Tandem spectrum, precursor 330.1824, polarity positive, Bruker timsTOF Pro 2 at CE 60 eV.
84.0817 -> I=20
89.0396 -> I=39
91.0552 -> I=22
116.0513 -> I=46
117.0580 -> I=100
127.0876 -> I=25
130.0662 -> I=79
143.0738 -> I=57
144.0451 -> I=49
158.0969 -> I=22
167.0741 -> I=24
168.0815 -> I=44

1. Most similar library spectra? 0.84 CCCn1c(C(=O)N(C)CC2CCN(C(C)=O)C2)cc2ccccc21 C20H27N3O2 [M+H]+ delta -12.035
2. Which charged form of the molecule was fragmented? [M+H]+
3. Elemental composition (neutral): C18H23N3O3
4. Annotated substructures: ester, urea, benzene ring, indole, pyrrolidine
5. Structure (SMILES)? CCCn1c(C(=O)OCC2CCCN2C(N)=O)cc2ccccc21
